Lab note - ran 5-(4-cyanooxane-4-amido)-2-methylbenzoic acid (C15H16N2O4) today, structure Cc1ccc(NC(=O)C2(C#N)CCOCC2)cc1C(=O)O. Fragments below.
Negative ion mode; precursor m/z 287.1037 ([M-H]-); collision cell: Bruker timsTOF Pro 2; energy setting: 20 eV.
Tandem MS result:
110.0616=8 C6H8NO-;132.0451=19 C8H6NO-;176.0350=100 C9H6NO3-;287.1044=7 C15H15N2O4-
